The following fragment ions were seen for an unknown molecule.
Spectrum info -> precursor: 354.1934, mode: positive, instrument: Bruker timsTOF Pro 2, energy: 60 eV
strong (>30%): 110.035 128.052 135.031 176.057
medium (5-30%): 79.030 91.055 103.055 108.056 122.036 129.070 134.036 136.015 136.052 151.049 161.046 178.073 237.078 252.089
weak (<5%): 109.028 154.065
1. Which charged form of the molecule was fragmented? [M+H]+
2. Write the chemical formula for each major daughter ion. 176.057 C7H6N5O+; 161.046 C7H5N4O+; 135.031 C5H3N4O+; 128.052 C9H6N+; 91.055 C7H7+
3. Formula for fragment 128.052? C9H6N+
4. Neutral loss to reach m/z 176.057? C12H18O
5. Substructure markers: 91.055 = benzyl/tropylium
6. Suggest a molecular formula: C19H23N5O2
7. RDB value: 11
8. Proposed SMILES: CC(C)(C)n1ncc2c(=O)[nH]c(N3CCOC(c4ccccc4)C3)nc21
